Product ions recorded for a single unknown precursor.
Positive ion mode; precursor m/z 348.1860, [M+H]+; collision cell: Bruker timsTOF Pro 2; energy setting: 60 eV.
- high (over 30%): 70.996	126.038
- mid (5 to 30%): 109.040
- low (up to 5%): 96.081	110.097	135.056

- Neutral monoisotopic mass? 347.1780
- Which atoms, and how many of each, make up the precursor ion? C17H26N5OS+
- Label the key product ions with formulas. 126.038 C6H8NS+, 110.097 C7H12N+, 109.040 C5H5N2O+, 96.081 C6H10N+
- Fragment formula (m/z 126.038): C6H8NS+
- Which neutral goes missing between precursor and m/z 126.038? C11H18N4O
- What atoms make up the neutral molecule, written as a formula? C17H25N5OS
- RDB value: 8
- Groups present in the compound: amide, tertiary amine, piperidine, pyrazole, thiazole
- Structure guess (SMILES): C1CN(Cc2csc(CC)n2)CCC1CNC(=O)c1ccnn1C
